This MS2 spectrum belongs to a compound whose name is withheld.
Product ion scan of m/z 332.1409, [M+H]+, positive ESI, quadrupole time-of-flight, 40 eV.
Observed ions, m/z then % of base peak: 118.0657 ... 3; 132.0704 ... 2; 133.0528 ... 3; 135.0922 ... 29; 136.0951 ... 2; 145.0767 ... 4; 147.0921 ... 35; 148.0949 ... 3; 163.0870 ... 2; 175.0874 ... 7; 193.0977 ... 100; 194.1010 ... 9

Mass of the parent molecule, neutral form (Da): 331.1332. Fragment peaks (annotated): 147.0921 C9H11N2+; 135.0922 C8H11N2+. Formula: C17H18FN3O3. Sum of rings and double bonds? 10. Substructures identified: amide; alcohol; aniline nitrogen; benzene ring; aryl fluoride. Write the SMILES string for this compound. CC(Nc1cccc(NC(=O)CO)c1)C(=O)Nc1cccc(F)c1.
